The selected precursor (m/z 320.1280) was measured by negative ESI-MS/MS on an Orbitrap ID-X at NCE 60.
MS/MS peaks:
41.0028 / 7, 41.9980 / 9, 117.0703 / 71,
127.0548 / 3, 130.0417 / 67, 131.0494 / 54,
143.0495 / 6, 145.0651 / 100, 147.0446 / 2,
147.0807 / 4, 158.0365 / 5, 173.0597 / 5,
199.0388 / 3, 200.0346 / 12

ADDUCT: [M-H]-
FORMULA: C20H19NO3
SMILES: CC(=O)C1=C(O)C(=O)N(C(C)c2ccccc2)C1c1ccccc1
